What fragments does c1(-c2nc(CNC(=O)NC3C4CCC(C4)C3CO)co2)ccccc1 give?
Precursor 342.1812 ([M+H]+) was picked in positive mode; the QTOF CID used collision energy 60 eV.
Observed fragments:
- 103.0552=999 "C8H7+"
- 130.0663=138 "C9H8N+"
- 77.0400=102 "C6H5+"
- 79.0559=98 "C6H7+"
- 107.0866=27 "C8H11+"
- 81.0712=26 "C6H9+"
- 158.0610=22 "C10H8NO+"
Collision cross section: 185.5
